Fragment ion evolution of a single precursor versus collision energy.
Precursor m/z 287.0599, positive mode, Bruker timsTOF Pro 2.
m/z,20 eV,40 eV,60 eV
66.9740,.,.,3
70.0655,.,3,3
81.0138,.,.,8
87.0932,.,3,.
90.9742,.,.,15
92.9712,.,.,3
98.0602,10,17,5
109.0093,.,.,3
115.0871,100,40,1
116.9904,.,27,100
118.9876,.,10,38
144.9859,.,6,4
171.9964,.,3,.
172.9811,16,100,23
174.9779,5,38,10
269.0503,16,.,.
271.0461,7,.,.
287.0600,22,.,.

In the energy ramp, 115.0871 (C5H11N2O+) starts as the base peak and 116.9904 (C5H3ClF+) ends as it.
1. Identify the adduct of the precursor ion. [M+H]+
2. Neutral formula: C12H12ClFN2O3
3. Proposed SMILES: CN1CCC(NC(=O)c2cc(F)cc(Cl)c2O)C1=O
4. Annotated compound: 3-chloro-5-fluoro-2-hydroxy-N-(1-methyl-2-oxopyrrolidin-3-yl)benzamide
